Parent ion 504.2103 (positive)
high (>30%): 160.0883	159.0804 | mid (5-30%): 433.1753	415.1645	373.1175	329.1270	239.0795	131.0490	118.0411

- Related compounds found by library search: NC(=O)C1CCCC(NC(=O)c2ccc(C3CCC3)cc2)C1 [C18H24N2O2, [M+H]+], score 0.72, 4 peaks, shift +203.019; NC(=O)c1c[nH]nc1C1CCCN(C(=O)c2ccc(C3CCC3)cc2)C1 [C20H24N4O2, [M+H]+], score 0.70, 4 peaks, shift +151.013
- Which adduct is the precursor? [M+H]+
- Possible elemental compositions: C23H33Cl2F2N5O (0.0 ppm), C26H28F3N3O4 (-0.3 ppm), C16H35ClF4N5O4P (-4.2 ppm); 143 CHNOPSFCl formulas within 5 ppm
- Chemical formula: C26H28F3N3O4
- What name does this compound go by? glucagon receptor antagonists-4
- Structure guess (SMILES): CCCC(Oc1cc(C)c(-n2cc(C(F)(F)F)cn2)c(C)c1)c1ccc(C(=O)NCCC(=O)O)cc1
- Which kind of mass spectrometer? Orbitrap ID-X
- Which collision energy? 30% (normalized)
